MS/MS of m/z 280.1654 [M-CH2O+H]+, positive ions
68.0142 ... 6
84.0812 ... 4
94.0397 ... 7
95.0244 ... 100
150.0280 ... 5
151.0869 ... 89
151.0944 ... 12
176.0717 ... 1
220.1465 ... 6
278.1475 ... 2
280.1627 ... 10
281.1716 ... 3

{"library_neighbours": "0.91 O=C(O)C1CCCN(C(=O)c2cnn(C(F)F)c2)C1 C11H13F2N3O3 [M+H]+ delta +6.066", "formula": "C15H23N3O4", "smiles": "COCC1(C(=O)O)CCCN1C(=O)c1cnn(CC(C)C)c1", "instrument": "Bruker timsTOF Pro 2", "collision_energy": "20/40/60 eV combined", "ccs": "165.5"}
